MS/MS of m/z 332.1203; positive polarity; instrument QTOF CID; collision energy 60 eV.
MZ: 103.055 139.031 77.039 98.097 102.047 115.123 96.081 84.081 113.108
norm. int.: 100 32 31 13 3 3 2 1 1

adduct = [M+H]+
formula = C14H22ClN3O2S
groups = tertiary amine; sulfonamide; benzene ring; piperidine; aryl chloride
smiles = CC(c1ccccc1Cl)N1CCCC(CNS(N)(=O)=O)C1
name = N-({1-[1-(2-chlorophenyl)ethyl]piperidin-3-yl}methyl)aminosulfonamide
